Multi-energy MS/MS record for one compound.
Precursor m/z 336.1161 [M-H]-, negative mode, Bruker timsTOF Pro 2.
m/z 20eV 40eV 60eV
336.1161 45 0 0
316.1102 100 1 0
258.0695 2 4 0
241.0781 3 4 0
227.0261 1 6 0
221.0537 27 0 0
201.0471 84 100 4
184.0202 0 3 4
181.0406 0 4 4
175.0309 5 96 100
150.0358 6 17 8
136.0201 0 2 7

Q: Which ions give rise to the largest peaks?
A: 316.1102 C16H15FN3O3-, 221.0537 C11H7F2N2O-, 201.0471 C11H6FN2O-
Q: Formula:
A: C16H17F2N3O3
Q: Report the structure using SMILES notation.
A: CC(CO)N(C)C(=O)Nc1ccnc(Oc2ccc(F)cc2F)c1
Q: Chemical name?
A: 1-[2-(2,4-difluorophenoxy)pyridin-4-yl]-3-[(2R)-1-hydroxypropan-2-yl]-3-methylurea
